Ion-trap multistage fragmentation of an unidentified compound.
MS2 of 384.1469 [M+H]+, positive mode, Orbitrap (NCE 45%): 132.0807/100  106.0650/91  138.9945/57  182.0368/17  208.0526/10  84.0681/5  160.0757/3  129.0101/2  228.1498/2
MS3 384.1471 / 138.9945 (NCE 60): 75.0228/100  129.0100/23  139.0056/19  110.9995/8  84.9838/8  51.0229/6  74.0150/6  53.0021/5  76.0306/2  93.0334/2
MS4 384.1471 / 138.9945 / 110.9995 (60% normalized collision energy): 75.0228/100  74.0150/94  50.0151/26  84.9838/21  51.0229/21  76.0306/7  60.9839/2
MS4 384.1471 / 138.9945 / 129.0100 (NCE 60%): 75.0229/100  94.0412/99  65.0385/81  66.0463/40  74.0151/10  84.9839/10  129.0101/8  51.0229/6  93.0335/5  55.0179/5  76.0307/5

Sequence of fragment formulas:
C21H23ClN3O2+, minus C14H19N3O gives C7H4ClO+, minus CO gives C6H4Cl+
Question: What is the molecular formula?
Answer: C21H22ClN3O2
Question: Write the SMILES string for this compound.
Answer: O=C1Nc2ccccc2CCC1N1CCN(C(=O)c2cccc(Cl)c2)CC1
